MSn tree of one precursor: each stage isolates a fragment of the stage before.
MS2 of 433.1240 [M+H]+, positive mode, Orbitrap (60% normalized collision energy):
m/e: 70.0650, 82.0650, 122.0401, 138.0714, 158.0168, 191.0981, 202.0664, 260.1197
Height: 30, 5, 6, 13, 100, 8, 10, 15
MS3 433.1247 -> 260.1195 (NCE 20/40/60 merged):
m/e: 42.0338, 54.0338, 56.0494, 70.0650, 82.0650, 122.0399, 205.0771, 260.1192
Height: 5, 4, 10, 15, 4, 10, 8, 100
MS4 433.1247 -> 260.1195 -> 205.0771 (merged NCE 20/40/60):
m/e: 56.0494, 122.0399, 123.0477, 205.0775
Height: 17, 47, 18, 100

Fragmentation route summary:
C21H20ClF2N4O2+ -(C7H5ClFNO)-> C14H15FN3O+ -(C3H5N)-> C11H10FN2O+
Determine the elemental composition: C21H19ClF2N4O2. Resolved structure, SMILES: c1(NC(=O)CN2CCC3(CC2)N=C(c2cccc(F)c2)C(=O)N3)ccc(F)c(Cl)c1.
